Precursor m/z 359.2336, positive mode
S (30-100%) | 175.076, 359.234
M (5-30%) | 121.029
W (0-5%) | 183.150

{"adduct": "[M+H]+", "candidate_formulas": "C21H30N2O3 (+1.9 ppm), C16H30F4N2O2 (+5.5 ppm), C26H30O (-9.3 ppm), C13H31FN4O6 (+9.9 ppm); 29 CHNOPSFCl formulas within 10 ppm", "formula": "C21H30N2O3", "fragments": "175.076 C11H11O2+; 121.029 C7H5O2+", "smiles": "CC1CN(C2CCOCC2)CCN1C(=O)c1ccc(OCC2CC2)cc1", "name": "(2S)-1-[4-(cyclopropylmethoxy)benzoyl]-2-methyl-4-(oxan-4-yl)piperazine", "instrument": "Bruker timsTOF Pro 2", "collision_energy": "20 eV", "ccs": "198.9"}
